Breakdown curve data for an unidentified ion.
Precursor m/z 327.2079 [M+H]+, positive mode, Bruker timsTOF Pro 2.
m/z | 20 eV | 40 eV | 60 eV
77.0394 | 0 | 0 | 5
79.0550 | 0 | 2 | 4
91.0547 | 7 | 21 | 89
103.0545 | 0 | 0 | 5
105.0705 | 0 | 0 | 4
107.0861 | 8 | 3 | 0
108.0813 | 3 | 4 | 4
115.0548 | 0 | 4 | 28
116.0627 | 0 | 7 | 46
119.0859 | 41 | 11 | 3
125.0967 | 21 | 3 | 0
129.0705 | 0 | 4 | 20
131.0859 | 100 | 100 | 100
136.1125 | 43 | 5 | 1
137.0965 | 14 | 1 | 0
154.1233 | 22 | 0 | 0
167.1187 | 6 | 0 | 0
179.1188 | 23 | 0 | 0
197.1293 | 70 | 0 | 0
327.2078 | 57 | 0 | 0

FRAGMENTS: 197.1293 C10H17N2O2+; 179.1188 C10H15N2O+; 154.1233 C9H16NO+; 137.0965 C9H13O+; 136.1125 C9H14N+; 131.0859 C10H11+; 129.0705 C10H9+; 125.0967 C8H13O+
FORMULA: C20H26N2O2
SMILES: Cc1cccc2c1CCC2NC(=O)NCC12CC1COC21CCC1
